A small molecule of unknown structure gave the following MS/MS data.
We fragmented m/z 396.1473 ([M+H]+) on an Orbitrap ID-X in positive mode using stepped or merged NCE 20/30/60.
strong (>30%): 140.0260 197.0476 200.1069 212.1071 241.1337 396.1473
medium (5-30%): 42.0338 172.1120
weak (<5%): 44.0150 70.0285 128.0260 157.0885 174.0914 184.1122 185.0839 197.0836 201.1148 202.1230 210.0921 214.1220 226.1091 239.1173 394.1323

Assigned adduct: [M+H]+. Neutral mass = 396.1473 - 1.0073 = 395.1400 Da.
63 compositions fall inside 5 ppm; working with C22H22ClN3O2 (-0.1 ppm; RDBE 13).
Fragment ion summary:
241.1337 C15H17N2O+, loss of C7H6ClNO
212.1071 C14H14NO+, loss of C8H9ClN2O
200.1069 C13H14NO+, loss of C9H9ClN2O
197.0476 C9H10ClN2O+, loss of C13H13NO
172.1120 C12H14N+, loss of C10H9ClN2O2
140.0260 C7H7ClN+, loss of C15H16N2O2
42.0338 C2H4N+, loss of C20H19ClN2O2
Fragments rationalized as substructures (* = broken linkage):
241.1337 *CN1CCc2c(c(=O)c3cc(C)ccc3n2C)C1
212.1071 *CCc1c(C*)c(=O)c2cc(C)ccc2n1C
Compound: N-(2-CHLOROPHENYL)-2-{5,8-DIMETHYL-10-OXO-1H,2H,3H,4H,5H,10H-BENZO[B]1,6-NAPHTHYRIDIN-2-YL}ACETAMIDE. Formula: C22H22ClN3O2. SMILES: Cc1ccc2c(c1)c(=O)c1c(n2C)CCN(CC(=O)Nc2ccccc2Cl)C1.
